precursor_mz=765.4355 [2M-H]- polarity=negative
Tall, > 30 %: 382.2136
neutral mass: 383.2209
formula: C22H29N3O3
precursor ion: C44H57N6O6-
instrument: Bruker timsTOF Pro 2
collision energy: 40 eV
ccs: 274.5
